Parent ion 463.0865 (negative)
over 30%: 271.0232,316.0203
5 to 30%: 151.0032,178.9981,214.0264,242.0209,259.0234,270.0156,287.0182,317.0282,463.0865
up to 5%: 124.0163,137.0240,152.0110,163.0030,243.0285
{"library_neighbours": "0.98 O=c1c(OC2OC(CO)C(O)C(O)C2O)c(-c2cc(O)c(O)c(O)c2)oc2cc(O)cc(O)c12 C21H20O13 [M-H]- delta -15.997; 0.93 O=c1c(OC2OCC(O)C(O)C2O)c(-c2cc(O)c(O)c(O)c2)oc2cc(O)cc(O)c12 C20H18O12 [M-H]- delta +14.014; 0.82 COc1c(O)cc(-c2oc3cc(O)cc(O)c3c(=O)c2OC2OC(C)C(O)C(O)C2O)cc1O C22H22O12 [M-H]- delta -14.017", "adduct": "[M-H]-", "candidate_formulas": "C20H22Cl2N6OS (-3.3 ppm), C13H21F5O12 (-3.3 ppm), C21H20O12 (-3.7 ppm), C12H22ClF5N4O5S (+3.9 ppm); 204 CHNOPSFCl formulas within 5 ppm", "formula": "C21H20O12", "class": "Flavonoid glycosides", "np_class": "Shikimates and Phenylpropanoids > Flavonoids", "groups": "phenol, alcohol, glycoside, benzene ring", "smiles": "CC1OC(Oc2c(-c3cc(O)c(O)c(O)c3)oc3cc(O)cc(O)c3c2=O)C(O)C(O)C1O", "name": "Myricitrin", "reported_from": "Morella rubra, Vicia faba and 87 more", "instrument": "Orbitrap ID-X", "collision_energy": "stepped or merged NCE 20/30/45/60"}
